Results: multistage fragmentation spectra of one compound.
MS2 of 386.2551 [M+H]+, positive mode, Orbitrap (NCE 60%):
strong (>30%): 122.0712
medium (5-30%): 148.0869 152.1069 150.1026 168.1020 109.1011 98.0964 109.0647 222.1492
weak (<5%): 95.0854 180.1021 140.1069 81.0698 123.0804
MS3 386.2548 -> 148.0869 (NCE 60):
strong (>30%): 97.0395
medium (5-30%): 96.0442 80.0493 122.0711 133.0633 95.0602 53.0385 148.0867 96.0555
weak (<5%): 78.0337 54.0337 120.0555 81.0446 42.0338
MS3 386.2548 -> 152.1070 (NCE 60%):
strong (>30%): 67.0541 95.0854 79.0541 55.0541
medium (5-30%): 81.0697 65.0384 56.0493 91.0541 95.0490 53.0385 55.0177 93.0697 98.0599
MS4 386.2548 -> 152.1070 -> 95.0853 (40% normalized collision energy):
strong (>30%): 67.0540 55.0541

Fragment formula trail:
C21H32N5O2+ -(C13H22N2O2)-> C8H10N3+
C21H32N5O2+ -(C12H18N4O)-> C9H14NO+ -(C2H3NO)-> C7H11+
FORMULA: C21H31N5O2
SMILES: c1(N2CCN(CCCCN3C(=O)CC4(CCCC4)CC3=O)CC2)ncccn1
NAME: buspirone
